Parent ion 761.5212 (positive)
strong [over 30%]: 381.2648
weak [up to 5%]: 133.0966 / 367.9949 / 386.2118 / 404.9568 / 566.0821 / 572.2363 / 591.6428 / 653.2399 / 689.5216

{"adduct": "[2M+H]+", "formula": "C23H32N4O", "instrument": "Bruker timsTOF Pro 2", "collision_energy": "20 eV", "ccs": "287.3"}
